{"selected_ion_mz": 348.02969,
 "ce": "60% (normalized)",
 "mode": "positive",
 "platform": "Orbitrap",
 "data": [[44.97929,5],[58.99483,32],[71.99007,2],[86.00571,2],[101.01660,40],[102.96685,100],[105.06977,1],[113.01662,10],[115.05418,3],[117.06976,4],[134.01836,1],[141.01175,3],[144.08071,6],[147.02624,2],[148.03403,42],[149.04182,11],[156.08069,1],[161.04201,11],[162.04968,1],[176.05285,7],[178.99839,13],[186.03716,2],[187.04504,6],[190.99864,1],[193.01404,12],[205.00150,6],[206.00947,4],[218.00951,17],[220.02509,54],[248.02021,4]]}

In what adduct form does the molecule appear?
[M+H]+
Monoisotopic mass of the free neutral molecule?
347.0221
Which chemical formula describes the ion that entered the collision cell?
C15H14N3OS3+
For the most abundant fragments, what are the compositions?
220.02509 C11H10NS2+, 218.00951 C11H8NS2+, 113.01662 C4H5N2S+, 101.01660 C3H5N2S+, 58.99483 C2H3S+
Seeing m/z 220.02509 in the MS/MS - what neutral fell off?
C4H4N2OS
So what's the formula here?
C15H13N3OS3
Functional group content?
amide; thioether; benzene ring; thiazole
Top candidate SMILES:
Cc1ccc(-c2csc(SCC(=O)Nc3nccs3)n2)cc1
